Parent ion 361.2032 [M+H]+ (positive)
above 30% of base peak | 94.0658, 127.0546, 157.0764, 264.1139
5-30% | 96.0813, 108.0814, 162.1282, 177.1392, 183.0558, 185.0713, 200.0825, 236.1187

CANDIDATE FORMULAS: C22H24N4O (+2.5 ppm), C12H25FN10S (-2.5 ppm), C18H29FO6 (+3.1 ppm), C15H21FN10 (+6.8 ppm); 49 CHNOPSFCl formulas within 10 ppm
FORMULA: C22H24N4O
GROUPS: amide, benzene ring
SMILES: Cn1cccc1C1CCCCCN1C(=O)c1cnnc(-c2ccccc2)c1
NAME: 2-(1-methyl-1H-pyrrol-2-yl)-1-(6-phenylpyridazine-4-carbonyl)azepane
INSTRUMENT: Bruker timsTOF Pro 2
COLLISION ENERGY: 40 eV
CCS: 184.9
